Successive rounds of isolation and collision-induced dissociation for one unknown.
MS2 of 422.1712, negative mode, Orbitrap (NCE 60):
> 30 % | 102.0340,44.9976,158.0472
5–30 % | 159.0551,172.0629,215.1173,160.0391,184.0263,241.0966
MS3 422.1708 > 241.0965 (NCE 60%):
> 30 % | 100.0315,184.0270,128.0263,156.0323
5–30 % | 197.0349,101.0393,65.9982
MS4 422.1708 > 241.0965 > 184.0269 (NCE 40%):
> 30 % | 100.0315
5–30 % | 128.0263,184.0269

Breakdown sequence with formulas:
C23H24N3O5- -(C9H11NO3)-> C14H13N2O2- -(C4H9)-> C10H4N2O2-
Question: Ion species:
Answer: [M+HCOO]-
Question: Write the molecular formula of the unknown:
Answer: C22H23N3O3
Question: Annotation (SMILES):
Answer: CC(C)Cn1nc(CC(=O)NCC(=O)c2ccccc2)c2ccccc2c1=O
Question: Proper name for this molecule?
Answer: EiM08-38448
